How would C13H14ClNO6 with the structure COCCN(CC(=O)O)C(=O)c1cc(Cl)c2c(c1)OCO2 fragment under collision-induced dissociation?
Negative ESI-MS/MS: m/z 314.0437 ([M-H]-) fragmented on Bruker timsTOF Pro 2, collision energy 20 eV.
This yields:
strong (>30%): 150.9957 174.0560 181.0063 210.0329 238.0279 314.0433
medium (5-30%): 153.0115 154.9912 172.0402 187.0265 194.0012 202.0511 204.0662 208.0176 211.0037 225.0202 236.0122 240.0436 270.0535
weak (<5%): 212.0110
